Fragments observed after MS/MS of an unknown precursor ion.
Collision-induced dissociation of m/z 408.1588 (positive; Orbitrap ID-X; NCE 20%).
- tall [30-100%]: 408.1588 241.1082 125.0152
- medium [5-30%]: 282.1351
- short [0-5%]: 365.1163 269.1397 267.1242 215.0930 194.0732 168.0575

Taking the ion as [M+H]+, the neutral mass is 408.1588 - 1.0073 = 407.1515 Da.
Mass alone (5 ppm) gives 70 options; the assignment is C22H22ClN5O, error +0.6 ppm, RDBE 14.
Going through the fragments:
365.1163 C20H18ClN4O+, loss of C2H5N
282.1351 C15H16N5O+, loss of C7H7Cl
241.1082 C13H13N4O+, loss of C9H10ClN
194.0732 C11H13ClN+, loss of C11H10N4O
125.0152 C7H6Cl+, loss of C15H17N5O; chlorobenzyl
Confirmed: Cc1cc(C)c2c(n1)oc1c(N3CCN(Cc4ccc(Cl)cc4)CC3)ncnc12 (C22H22ClN5O).
